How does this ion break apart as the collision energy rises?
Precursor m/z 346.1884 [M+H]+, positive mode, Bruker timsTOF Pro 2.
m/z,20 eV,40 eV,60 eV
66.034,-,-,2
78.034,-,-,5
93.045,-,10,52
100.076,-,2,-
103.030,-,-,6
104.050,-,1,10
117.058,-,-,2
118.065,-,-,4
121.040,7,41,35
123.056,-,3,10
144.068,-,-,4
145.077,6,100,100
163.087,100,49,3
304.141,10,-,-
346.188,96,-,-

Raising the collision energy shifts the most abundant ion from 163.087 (C9H11N2O+) to 145.077 (C9H9N2+).
Question: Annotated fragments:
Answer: 304.141 C14H18N5O3+, 163.087 C9H11N2O+, 145.077 C9H9N2+, 123.056 C6H7N2O+, 121.040 C6H5N2O+, 93.045 C5H5N2+
Question: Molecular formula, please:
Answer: C17H23N5O3
Question: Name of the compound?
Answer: 3-[(2R,4S)-4-methoxy-2-(3-methyl-1,2,4-oxadiazol-5-yl)pyrrolidine-1-carbonyl]-N-(propan-2-yl)pyridin-2-amine
Question: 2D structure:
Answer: C1(c2nc(C)no2)CC(OC)CN1C(=O)c1cccnc1NC(C)C
